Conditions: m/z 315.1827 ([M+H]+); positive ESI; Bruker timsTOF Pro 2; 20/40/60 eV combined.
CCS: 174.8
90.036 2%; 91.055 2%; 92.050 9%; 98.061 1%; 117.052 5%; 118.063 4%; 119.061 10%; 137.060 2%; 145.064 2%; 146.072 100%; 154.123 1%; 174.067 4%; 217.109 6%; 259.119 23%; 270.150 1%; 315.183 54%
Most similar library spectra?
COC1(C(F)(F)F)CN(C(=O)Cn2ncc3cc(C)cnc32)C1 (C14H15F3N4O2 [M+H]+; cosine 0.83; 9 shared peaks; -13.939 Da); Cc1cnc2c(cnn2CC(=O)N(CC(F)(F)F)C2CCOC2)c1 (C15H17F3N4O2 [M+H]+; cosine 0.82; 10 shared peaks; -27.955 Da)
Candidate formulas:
C15H27N2O3P (-1.6 ppm), C17H22N4O2 (+3.7 ppm), C9H27ClN8S (-4.4 ppm), C12H20F2N8 (-7.9 ppm), C10H19FN10O (+8.6 ppm); 26 CHNOPSFCl formulas within 10 ppm
Composition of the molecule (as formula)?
C17H22N4O2
Main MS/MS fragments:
259.119 C13H15N4O2+; 146.072 C8H8N3+; 92.050 C6H6N+
What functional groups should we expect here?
amide; pyridine; morpholine; pyrazole
Annotated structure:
Cc1cnc2c(cnn2CC(=O)N2CCOCC2CC2CC2)c1
